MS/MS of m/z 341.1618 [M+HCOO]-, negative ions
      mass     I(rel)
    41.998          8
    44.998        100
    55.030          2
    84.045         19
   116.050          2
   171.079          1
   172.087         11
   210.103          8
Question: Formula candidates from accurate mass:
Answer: C13H25FO6 (+0.3 ppm), C17H20N4O (-0.4 ppm), C9H22ClFN8 (-1.4 ppm), C14H21FN4O2 (-4.2 ppm); 11 CHNOPSFCl formulas within 5 ppm
Question: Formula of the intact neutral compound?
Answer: C17H20N4O
Question: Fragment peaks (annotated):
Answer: 210.103 C13H12N3-, 172.087 C10H10N3-, 84.045 C4H6NO-, 41.998 CNO-
Question: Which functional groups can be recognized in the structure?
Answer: amide; benzene ring
Question: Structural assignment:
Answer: O=C(NC1CCc2nnc(Cc3ccccc3)n2C1)C1CC1
Question: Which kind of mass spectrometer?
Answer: Orbitrap ID-X
Question: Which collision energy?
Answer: NCE 60%
